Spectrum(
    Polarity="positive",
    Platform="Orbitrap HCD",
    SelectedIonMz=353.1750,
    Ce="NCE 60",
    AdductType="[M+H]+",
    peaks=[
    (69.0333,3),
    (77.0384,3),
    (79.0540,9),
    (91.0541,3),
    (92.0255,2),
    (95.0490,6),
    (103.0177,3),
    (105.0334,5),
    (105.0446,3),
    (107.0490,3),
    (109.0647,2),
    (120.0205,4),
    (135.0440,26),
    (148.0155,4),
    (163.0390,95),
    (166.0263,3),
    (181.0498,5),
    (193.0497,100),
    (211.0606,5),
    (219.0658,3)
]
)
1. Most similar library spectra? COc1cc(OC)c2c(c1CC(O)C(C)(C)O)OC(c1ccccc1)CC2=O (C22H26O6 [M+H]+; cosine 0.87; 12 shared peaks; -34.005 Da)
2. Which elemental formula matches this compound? C22H24O4
3. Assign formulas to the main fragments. 193.0497 C10H9O4+; 163.0390 C9H7O3+; 135.0440 C8H7O2+
4. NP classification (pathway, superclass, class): Shikimates and Phenylpropanoids; Flavonoids
5. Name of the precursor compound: candidone
6. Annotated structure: COc1cc(OC)c2c(c1CC=C(C)C)OC(c1ccccc1)CC2=O
